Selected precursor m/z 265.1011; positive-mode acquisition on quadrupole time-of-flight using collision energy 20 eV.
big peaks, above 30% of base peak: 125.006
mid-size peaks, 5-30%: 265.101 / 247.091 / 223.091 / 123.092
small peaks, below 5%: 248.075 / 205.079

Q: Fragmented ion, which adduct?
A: [M+H]+
Q: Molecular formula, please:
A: C13H16N2O2S
Q: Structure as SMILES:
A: C1CC2CNC(=O)CC1N2C(=O)c1cscc1C
Q: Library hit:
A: 9-(4-methylthiophene-3-carbonyl)-3,9-diazabicyclo[4.2.1]nonan-4-one
